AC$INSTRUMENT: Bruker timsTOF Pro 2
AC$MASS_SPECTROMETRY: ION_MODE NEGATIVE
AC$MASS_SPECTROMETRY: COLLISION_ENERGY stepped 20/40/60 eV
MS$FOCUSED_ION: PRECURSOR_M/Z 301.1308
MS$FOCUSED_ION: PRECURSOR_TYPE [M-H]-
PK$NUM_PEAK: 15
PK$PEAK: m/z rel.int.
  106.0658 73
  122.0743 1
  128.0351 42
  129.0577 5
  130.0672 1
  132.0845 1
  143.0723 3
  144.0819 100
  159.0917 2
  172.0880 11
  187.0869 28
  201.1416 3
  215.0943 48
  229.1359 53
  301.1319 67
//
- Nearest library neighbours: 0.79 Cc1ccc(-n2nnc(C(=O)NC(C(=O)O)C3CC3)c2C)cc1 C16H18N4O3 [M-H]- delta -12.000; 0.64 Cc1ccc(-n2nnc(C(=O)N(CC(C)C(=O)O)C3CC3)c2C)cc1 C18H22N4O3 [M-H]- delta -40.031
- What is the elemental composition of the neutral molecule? C15H18N4O3
- Give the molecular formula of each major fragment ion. 215.0943 C11H11N4O-; 172.0880 C10H10N3-; 128.0351 C5H6NO3-
- Which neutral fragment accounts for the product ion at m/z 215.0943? C4H6O2
- Structure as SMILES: c1(C(=O)NCC(C)C(=O)O)nnn(-c2cccc(C)c2)c1C
